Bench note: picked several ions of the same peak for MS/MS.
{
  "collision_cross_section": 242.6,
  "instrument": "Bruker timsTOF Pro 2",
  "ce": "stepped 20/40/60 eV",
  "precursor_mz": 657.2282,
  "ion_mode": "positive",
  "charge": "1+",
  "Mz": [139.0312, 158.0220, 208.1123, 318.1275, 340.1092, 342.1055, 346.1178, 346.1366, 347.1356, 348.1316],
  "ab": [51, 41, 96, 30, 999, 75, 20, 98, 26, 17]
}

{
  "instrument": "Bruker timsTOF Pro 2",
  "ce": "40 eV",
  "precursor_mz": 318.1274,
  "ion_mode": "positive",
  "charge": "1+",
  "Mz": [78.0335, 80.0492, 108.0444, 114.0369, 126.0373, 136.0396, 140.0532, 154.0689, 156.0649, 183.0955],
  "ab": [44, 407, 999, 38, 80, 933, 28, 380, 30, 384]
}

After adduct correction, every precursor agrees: 317.1195 from 657.2282 as [2M+Na]+, 317.1201 from 318.1274 as [M+H]+.
Question: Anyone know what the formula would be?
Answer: C16H19N3O2S
Question: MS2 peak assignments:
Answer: from the [2M+Na]+ precursor, 340.1092 C16H19N3NaO2S+; 158.0220 C7H5NNaO2+
Question: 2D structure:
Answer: N1(C(=O)Cn2ccccc2=O)CCCC(c2nc(C)cs2)C1
Question: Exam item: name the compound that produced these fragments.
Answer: 1-{2-[3-(4-methyl-1,3-thiazol-2-yl)piperidin-1-yl]-2-oxoethyl}-1,2-dihydropyridin-2-one
